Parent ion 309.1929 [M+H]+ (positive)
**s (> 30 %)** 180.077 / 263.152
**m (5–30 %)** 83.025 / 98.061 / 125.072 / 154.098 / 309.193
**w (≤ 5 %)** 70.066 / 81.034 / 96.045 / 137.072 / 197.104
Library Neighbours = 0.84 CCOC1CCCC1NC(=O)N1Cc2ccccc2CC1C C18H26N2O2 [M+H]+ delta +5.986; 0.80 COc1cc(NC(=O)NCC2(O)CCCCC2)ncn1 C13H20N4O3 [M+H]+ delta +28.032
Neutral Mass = 308.1848
Candidate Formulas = C15H24N4O3 (+2.5 ppm), C13H29N2O4P (-2.8 ppm), C14H29ClN2O3 (-3.4 ppm), C15H32O2S2 (+4.1 ppm), C14H28O7 (+6.9 ppm); 14 CHNOPSFCl formulas within 10 ppm
Formula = C15H24N4O3
Neutral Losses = C2H6O (ethanol) to 263.152
Diagnostic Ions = 70.066 = pyrrolinium (proline/pyrrolidine immonium)
Smiles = N1(C(=O)NC2CCCC2OCC)CCC(c2nc(C)no2)C1
Name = rac-N-[(1R,2R)-2-ethoxycyclopentyl]-3-(3-methyl-1,2,4-oxadiazol-5-yl)pyrrolidine-1-carboxamide
Instrument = Bruker timsTOF Pro 2
Collision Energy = 20/40/60 eV combined
Ccs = 176.1
